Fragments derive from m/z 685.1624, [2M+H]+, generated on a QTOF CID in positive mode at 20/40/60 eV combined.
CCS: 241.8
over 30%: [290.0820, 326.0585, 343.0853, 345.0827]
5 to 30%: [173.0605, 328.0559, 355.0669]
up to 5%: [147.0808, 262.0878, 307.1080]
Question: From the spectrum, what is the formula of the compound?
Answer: C18H15ClN2O3
Question: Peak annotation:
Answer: 343.0853 C18H16ClN2O3+; 326.0585 C18H13ClNO3+; 173.0605 C11H9O2+; 147.0808 C10H11O+
Question: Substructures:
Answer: amide; benzene ring; furan; aryl chloride
Question: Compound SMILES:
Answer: Cc1c(C(=O)Nc2cc(C(N)=O)ccc2Cl)oc2c(C)cccc12
